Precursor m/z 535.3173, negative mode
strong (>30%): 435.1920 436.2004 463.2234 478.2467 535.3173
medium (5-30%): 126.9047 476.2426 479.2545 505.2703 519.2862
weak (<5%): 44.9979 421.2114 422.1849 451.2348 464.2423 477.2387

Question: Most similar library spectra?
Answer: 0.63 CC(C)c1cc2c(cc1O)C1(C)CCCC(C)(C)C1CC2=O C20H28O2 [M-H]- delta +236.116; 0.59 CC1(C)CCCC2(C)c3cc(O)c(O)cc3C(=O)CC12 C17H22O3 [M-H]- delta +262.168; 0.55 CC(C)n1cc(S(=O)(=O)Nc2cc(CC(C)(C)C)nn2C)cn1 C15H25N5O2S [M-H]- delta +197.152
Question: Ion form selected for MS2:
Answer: [M-H]-
Question: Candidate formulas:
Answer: C21H46ClN10O2P (+2.7 ppm), C26H49ClN2O7 (+3.3 ppm), C33H40N6O (-3.3 ppm); 84 CHNOPSFCl formulas within 5 ppm
Question: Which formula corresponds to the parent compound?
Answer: C33H40N6O
Question: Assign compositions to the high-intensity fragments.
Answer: 519.2862 C32H35N6O-, 505.2703 C31H33N6O-, 479.2545 C29H31N6O-, 478.2467 C29H30N6O-, 477.2387 C29H29N6O-, 476.2426 C30H30N5O-, 463.2234 C28H27N6O-, 422.1849 C25H22N6O-
Question: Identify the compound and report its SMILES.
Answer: CN1CCN(c2ccc3nc(-c4ccc5nc(-c6cc(C(C)(C)C)c(O)c(C(C)(C)C)c6)[nH]c5c4)[nH]c3c2)CC1
Question: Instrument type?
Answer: Orbitrap ID-X
Question: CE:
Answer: NCE 60%
